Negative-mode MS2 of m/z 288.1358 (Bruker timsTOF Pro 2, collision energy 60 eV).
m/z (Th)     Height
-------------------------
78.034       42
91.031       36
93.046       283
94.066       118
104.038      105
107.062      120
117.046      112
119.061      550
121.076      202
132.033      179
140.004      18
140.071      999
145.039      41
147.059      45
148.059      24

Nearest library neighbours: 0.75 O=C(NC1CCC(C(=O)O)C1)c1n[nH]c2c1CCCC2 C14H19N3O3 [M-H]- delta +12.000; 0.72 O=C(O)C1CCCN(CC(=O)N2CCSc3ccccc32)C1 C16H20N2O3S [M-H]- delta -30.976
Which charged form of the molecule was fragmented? [M-H]-
Molecular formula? C15H19N3O3
Functional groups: carboxylic acid; amide; pyrimidine
What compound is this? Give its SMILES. Cc1nccc(CCC(=O)NC2CC(C(=O)O)C3CC23)n1
